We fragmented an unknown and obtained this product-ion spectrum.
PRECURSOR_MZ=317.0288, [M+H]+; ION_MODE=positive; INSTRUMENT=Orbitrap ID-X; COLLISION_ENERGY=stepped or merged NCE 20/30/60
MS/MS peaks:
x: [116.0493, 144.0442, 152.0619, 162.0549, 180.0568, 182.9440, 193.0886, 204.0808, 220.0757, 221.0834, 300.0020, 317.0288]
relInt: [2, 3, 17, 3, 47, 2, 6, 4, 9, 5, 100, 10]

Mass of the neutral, [M+H]+ basis: 317.0288 - 1.0073 = 316.0215 Da
Allowing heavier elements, C15H13BrN2O fits at +1.3 ppm (RDBE 10).
The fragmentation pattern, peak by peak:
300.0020 C15H11BrNO+, loss of ammonia (H3N)
221.0834 C15H11NO+, loss of BrH3N
220.0757 C15H10NO+, loss of BrH4N
204.0808 C15H10N+, loss of BrH4NO
193.0886 C14H11N+, loss of CH3BrNO
Record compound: 2-(4-bromophenyl)-2-methyl-2,3-dihydro-4(1H)-quinazolinone [C15H13BrN2O] c1(C2(C)NC(=O)c3ccccc3N2)ccc(Br)cc1
